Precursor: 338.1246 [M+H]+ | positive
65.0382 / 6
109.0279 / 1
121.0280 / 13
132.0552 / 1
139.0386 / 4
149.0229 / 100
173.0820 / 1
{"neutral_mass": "337.1175", "formula": "C17H15N5O3", "fragments": "149.0229 C8H5O3+; 121.0280 C7H5O2+; 65.0382 C5H5+", "smiles": "Cn1cc(-c2nccnc2CNC(=O)c2ccc3c(c2)OCO3)cn1", "instrument": "Orbitrap ID-X", "collision_energy": "NCE 60%"}
